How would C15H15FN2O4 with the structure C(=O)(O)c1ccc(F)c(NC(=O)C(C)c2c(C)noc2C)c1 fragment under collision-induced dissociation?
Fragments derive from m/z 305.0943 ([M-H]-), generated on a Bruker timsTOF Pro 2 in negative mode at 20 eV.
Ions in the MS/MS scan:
110.0410=6.8%;
118.0304=73.7%;
124.0768=16.9%;
156.0816=3.8%;
158.0612=3.5%;
162.0196=15.3%;
172.0771=93.2%;
199.0865=2.2%;
200.0720=100.0%;
216.0664=7.8%;
226.0751=5.3%;
241.0982=12.4%;
244.0618=18.8%;
261.1044=83.0%;
285.0876=9.8%;
305.0949=98.6%
